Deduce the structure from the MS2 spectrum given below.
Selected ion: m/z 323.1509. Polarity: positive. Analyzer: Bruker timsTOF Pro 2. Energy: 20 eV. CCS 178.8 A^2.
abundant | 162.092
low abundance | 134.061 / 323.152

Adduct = [M+H]+
Formula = C18H18N4O2
Smiles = O=C(NC1CCCOC1c1ccncc1)c1cccc2[nH]ncc12
Name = N-[(2R,3S)-2-(pyridin-4-yl)oxan-3-yl]-1H-indazole-4-carboxamide
